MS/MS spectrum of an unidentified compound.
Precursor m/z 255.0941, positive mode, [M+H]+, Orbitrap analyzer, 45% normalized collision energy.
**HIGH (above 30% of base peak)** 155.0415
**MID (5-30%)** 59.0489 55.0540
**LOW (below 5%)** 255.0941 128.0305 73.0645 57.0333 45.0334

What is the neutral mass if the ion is [M+H]+? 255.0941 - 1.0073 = 254.0868 Da.
9 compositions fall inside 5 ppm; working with C12H12F2N2O2 (+0.5 ppm; RDBE 7).
What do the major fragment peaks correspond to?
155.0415 C7H5F2N2+, loss of C5H8O2
59.0489 C3H7O+, loss of C9H6F2N2O
55.0540 C4H7+, loss of C8H6F2N2O2
For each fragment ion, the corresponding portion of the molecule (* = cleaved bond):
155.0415 *n1cnc2cc(F)c(F)cc21
55.0540 *C(*)C(C)C
The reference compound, CC(C)C(C(=O)O)n1cnc2cc(F)c(F)cc21, has the formula C12H12F2N2O2.
